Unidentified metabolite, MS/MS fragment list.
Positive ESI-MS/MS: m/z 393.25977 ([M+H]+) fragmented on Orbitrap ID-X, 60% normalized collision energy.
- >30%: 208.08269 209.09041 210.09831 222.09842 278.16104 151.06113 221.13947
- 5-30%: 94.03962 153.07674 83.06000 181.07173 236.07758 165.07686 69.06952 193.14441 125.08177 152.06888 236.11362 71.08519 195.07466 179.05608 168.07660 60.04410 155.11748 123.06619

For [M+H]+ the neutral molecule weighs 393.25977 - 1.0073 = 392.2525.
Only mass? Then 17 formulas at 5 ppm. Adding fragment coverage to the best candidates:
C13H33N10O2P -0.2 ppm, 39%
C14H33ClN10O -0.6 ppm, 71%
C19H32N6O3 -2.8 ppm, 100%
Scoring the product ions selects C19H32N6O3 (mass error -2.8 ppm, RDBE 7).
Observed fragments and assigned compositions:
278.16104 C13H20N5O2+, loss of C6H13NO
222.09842 C9H12N5O2+, loss of C10H21NO
210.09831 C8H12N5O2+, loss of C11H21NO
209.09041 C8H11N5O2+, loss of C11H22NO
208.08269 C8H10N5O2+, loss of C11H23NO
Explained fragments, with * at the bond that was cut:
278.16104 *Cn1c(NCCC(C)C)nc2c1c(=O)n(C)c(=O)n2C
Match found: C19H32N6O3 / CC(C)CCNC(=O)Cn1c(NCCC(C)C)nc2c1c(=O)n(C)c(=O)n2C
Which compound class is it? Purines and purine derivatives
